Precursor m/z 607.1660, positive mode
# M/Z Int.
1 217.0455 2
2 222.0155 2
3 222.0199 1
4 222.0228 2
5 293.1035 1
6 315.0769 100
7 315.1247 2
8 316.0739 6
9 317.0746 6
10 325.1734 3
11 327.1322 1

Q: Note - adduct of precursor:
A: [2M+Na]+
Q: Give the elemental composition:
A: C14H16N2O3S
Q: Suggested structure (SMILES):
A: COc1ccc(S(=O)(=O)NCCc2ccccn2)cc1
Q: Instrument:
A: Bruker timsTOF Pro 2
Q: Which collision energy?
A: 40 eV
Q: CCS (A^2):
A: 243.9
